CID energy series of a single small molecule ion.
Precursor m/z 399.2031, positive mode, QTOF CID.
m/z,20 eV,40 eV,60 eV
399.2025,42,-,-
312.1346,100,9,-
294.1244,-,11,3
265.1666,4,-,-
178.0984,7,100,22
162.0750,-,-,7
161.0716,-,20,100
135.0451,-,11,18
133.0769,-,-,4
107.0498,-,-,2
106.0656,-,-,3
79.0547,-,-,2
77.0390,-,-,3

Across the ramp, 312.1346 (C17H18N3O3+) is the base peak at the low end and 161.0716 (C9H9N2O+) at the high end.
State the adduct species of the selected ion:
[M+H]+
Top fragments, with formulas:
312.1346 C17H18N3O3+, 294.1244 C17H16N3O2+, 178.0984 C9H12N3O+, 161.0716 C9H9N2O+, 135.0451 C8H7O2+
Provide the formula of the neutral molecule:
C21H26N4O4
Structure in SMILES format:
Cc1cccc(C(=O)NCC2CCn3ncc(C(=O)N4CCOCC4)c3C2)c1O
